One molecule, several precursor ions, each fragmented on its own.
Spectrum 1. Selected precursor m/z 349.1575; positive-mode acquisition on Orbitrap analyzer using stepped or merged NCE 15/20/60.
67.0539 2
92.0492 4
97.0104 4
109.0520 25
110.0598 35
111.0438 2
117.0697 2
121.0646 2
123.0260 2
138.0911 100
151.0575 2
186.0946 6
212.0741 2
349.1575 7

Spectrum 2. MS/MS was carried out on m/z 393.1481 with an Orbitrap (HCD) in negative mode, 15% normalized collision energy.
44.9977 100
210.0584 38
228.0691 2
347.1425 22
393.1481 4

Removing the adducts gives 348.1502 from 349.1575 as [M+H]+; 348.1499 from 393.1481 as [M+HCOO]-.
{"formula": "C18H24N2O3S", "fragments": "from the [M+H]+ precursor, 186.0946 C9H16NOS+; 138.0911 C8H12NO+; 110.0598 C6H8NO+; 109.0520 C6H7NO+; 97.0104 C5H5S+", "smiles": "CCOc1ccccc1NC(=O)NCCC(CCO)c1cccs1"}
